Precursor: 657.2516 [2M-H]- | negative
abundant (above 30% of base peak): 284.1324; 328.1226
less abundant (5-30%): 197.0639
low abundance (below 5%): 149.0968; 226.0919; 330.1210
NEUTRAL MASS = 329.1297
FORMULA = C15H23NO5S
GROUPS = carboxylic acid; alcohol; sulfonamide; benzene ring
NAME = 2-{3-[(1-hydroxypropan-2-yl)(methyl)sulfamoyl]-2,4,6-trimethylphenyl}acetic acid
SMILES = Cc1cc(C)c(S(=O)(=O)N(C)C(C)CO)c(C)c1CC(=O)O
INSTRUMENT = Bruker timsTOF Pro 2
COLLISION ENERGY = 20 eV
CCS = 242.2
